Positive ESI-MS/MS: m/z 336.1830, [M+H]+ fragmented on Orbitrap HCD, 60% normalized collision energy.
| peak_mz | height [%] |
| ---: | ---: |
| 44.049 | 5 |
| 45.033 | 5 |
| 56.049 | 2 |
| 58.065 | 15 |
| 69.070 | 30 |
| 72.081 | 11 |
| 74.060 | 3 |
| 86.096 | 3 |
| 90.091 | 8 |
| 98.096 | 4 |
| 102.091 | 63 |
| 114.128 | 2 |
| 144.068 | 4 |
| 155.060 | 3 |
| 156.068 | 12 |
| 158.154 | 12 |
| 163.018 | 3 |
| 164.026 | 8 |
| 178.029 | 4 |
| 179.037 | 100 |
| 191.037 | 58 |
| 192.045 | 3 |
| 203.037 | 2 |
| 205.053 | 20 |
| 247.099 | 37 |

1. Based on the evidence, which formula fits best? C18H26ClN3O
2. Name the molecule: Hydroxychloroquine
3. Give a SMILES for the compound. CCN(CCO)CCCC(C)Nc1ccnc2cc(Cl)ccc12
